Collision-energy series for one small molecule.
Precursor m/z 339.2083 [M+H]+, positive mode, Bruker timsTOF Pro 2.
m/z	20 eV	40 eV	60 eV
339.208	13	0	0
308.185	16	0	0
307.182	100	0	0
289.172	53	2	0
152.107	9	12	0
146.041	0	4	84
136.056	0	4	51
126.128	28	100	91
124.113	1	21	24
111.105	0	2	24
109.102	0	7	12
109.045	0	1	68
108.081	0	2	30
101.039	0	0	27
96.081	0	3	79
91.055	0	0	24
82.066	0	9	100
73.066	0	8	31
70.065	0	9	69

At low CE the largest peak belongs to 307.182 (C17H24FN2O2+); by high CE, 82.066 (C5H8N+) is largest.
{"formula": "C18H27FN2O3", "smiles": "COC(CNC(=O)N1CC(C)(C)OC(C)(C)C1)c1ccc(F)cc1"}
